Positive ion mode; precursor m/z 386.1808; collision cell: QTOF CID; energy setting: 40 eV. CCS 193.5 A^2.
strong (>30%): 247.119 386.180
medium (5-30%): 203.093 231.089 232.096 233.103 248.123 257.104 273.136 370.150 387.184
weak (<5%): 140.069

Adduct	[M+H]+
Formula	C17H22F3N5O2
Groups	methoxy, tertiary amine, aniline nitrogen, benzene ring, piperazine, pyrimidine, trifluoromethyl
Smiles	C1CN(C(C)C(F)(F)F)CCN1c1nc(N)c2cc(OC)c(OC)cc2n1
